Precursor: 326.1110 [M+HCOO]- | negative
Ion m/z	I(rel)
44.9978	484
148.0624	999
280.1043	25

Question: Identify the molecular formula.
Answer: C11H15N5O4
Question: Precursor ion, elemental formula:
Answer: C12H16N5O6-
Question: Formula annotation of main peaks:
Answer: 148.0624 C6H6N5-
Question: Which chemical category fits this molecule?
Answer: Nucleosides, nucleotides, and analogues / Purine nucleosides
Question: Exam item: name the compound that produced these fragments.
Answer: N6-Methyladenosine
Question: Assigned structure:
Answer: CNc1ncnc2c1ncn2C1OC(CO)C(O)C1O
Question: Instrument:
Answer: Orbitrap ID-X
Question: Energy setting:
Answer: 20% (normalized)
